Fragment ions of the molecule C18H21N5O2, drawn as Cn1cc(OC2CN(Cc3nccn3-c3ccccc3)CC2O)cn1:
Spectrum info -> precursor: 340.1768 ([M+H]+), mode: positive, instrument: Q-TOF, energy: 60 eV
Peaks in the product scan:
-----
196.109[0.040] "C9H14N3O2+"
157.077[1.000] "C10H9N2+"
156.069[0.896] "C10H8N2+"
155.061[0.121] "C10H7N2+"
145.077[0.090] "C9H9N2+"
130.066[0.739]
117.058[0.141]
116.050[0.191]
104.052[0.144]
103.055[0.395]
99.069[0.033]
98.061[0.076] "C5H8NO+"
89.039[0.051]
82.066[0.646] "C5H8N+"
77.039[0.126] "C6H5+"
-----
CCS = 184.2
